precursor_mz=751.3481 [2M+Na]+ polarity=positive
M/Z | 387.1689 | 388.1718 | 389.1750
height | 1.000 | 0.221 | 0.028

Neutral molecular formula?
C22H24N2O3
Which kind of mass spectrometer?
Bruker timsTOF Pro 2
CE:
40 eV
CCS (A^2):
279.1
